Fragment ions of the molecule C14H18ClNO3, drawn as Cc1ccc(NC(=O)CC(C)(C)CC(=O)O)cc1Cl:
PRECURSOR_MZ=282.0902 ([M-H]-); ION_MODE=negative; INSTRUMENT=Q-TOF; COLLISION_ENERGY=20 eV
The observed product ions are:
> 30 %: [238.100 [C13H17ClNO-] 282.090 [C14H17ClNO3-]]
5–30 %: [140.027 [C7H7ClN-] 141.056 [C7H9O3-]]
≤ 5 %: [97.065 [C6H9O-] 264.079 [C14H15ClNO2-]]
CCS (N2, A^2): 168.0
